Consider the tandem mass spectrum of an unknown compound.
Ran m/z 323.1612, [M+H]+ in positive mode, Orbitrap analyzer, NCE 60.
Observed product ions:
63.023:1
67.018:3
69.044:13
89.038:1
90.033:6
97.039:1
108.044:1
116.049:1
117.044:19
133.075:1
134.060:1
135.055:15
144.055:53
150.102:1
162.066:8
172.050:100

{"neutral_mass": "322.1542", "precursor_ion": "C17H19N6O+", "fragments": "172.050 C9H6N3O+; 144.055 C8H6N3+; 135.055 C7H7N2O+; 117.044 C7H5N2+; 69.044 C3H5N2+", "formula": "C17H18N6O", "rdbe": "12", "groups": "amide, pyridine, piperidine, pyrazole", "smiles": "O=C(c1ccc(-n2cccn2)nc1)N1CCCC(c2ccn[nH]2)C1"}
